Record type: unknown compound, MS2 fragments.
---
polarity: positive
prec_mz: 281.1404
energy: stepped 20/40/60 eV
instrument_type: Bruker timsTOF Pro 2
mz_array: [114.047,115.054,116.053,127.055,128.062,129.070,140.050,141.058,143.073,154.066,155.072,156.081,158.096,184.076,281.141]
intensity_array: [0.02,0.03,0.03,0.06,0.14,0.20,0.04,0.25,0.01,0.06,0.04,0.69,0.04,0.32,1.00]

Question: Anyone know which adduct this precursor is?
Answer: [M+H]+
Question: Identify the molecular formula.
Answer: C16H16N4O
Question: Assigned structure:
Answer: Cc1ccc2cc(C(=O)Nc3cnn(C)c3)c(C)nc2c1
